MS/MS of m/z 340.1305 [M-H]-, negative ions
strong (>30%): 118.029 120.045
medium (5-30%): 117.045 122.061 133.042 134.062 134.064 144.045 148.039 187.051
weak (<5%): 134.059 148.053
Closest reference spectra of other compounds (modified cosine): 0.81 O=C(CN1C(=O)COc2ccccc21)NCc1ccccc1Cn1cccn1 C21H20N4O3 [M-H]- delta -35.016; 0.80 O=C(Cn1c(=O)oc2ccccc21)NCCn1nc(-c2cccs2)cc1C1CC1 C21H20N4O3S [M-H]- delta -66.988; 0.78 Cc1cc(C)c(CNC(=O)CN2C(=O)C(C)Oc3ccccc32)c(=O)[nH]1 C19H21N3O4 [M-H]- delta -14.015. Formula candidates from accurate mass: C9H21FN7O4P (+0.3 ppm), C18H19N3O4 (+0.6 ppm), C18H25ClFNS (-0.7 ppm), C16H18F3N3O2 (+7.8 ppm), C13H22ClF6N (+9.6 ppm); 58 CHNOPSFCl formulas within 10 ppm. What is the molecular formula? C18H19N3O4. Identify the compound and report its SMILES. Cc1cc(C)c(CNC(=O)CN2C(=O)COc3ccccc32)c(=O)[nH]1. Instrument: Bruker timsTOF Pro 2. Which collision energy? 60 eV. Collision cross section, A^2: 173.3.
